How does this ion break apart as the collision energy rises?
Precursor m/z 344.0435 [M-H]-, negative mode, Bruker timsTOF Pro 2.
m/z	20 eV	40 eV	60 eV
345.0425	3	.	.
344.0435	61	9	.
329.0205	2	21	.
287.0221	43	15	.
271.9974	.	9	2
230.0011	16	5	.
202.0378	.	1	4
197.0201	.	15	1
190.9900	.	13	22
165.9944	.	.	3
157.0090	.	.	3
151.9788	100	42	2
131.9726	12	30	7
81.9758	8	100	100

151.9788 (C4HF3NS-) dominates at low energy and 81.9758 (C3NS-) at high energy.
Give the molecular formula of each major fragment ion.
329.0205 C11H6F3N5O2S-, 151.9788 C4HF3NS-, 131.9726 C4F2NS-, 81.9758 C3NS-
What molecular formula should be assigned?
C12H10F3N5O2S
Any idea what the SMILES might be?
Cn1c(=O)c2c(ncn2Cc2nc(C(F)(F)F)cs2)n(C)c1=O
